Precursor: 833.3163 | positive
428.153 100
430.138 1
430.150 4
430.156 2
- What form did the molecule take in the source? [2M+Na]+
- Anyone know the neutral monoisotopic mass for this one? 405.1623
- Identify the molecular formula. C22H23N5OS
- Precursor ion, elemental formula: C44H46N10NaO2S2+
- Sum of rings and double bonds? 14
- Instrument: Bruker timsTOF Pro 2
- CE: 40 eV
- CCS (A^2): 290.8
